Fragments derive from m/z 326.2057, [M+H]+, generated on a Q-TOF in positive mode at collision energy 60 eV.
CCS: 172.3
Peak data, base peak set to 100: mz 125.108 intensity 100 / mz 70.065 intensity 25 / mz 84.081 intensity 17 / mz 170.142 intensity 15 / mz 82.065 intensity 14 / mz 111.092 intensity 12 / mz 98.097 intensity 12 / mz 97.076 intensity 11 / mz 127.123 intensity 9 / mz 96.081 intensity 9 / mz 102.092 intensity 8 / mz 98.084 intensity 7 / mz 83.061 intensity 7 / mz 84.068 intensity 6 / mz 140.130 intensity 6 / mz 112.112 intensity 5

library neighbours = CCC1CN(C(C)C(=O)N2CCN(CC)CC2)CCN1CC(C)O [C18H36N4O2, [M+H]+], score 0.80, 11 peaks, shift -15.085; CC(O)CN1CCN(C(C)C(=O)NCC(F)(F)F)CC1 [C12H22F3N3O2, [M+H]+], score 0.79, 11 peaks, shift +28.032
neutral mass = 325.1977
formula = C14H26F3N3O2
groups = amide; methoxy; tertiary amine; piperazine; trifluoromethyl
smiles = CCC1CN(C(C)C(=O)NCC(F)(F)F)CCN1CCOC
